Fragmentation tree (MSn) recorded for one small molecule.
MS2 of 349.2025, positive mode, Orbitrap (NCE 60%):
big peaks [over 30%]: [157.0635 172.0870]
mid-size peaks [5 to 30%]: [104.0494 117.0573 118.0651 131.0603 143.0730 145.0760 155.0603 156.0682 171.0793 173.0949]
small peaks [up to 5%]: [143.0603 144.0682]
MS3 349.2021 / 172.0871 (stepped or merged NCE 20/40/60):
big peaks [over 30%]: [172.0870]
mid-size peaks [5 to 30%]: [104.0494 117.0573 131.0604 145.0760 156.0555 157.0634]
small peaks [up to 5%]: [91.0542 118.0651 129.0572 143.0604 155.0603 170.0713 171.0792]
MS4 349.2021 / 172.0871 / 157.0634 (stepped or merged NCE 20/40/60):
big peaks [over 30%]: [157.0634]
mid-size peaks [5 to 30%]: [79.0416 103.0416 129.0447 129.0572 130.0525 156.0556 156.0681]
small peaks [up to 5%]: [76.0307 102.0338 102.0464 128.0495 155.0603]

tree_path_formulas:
C21H25N4O+, minus C11H15NO gives C10H10N3+, minus CH3 gives C9H7N3+
Which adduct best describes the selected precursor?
[M+H]+
What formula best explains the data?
C21H24N4O
In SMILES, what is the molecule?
Cn1cc(CNCC2(O)CCCc3ccccc32)c(-c2ccncc2)n1
